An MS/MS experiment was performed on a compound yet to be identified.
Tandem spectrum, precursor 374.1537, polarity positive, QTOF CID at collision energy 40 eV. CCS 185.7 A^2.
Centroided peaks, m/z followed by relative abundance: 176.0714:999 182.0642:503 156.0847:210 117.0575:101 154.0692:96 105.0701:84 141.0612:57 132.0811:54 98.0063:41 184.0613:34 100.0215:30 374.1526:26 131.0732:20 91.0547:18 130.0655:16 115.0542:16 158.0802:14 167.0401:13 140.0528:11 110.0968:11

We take [M+H]+, so the intact neutral weighs 374.1537 - 1.0073 = 373.1464 Da.
86 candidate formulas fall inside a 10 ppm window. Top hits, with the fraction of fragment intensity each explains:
C19H23N3O3S +1.1 ppm, 98%
C16H24FN3O4S -2.0 ppm, 99%
C13H24N7O2PS +3.9 ppm, 100%
The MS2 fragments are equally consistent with C19H23N3O3S and with C13H24N7O2PS; C19H23N3O3S is the formula (+1.1 ppm, RDBE 10).
My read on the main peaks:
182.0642 C9H12NOS+, loss of C10H12N2O2
176.0714 C10H10NO2+, loss of C9H14N2OS
156.0847 C8H14NS+, loss of C11H10N2O3
154.0692 C8H12NS+, loss of C11H12N2O3
141.0612 C7H11NS+, loss of C12H13N2O3
132.0811 C9H10N+, loss of C10H14N2O3S
117.0575 C8H7N+, loss of C11H17N2O3S
Structural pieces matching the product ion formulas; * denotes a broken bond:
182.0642 *C(=O)c1sc(C(C)(C)C)nc1C
176.0714 *Cc1cccc(N2CCOC2=O)c1
156.0847 *c1sc(C(C)(C)C)nc1C
154.0692 *c1sc(C(C)(C)C)nc1C
Result: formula C19H23N3O3S, SMILES Cc1nc(C(C)(C)C)sc1C(=O)NCc1cccc(N2CCOC2=O)c1
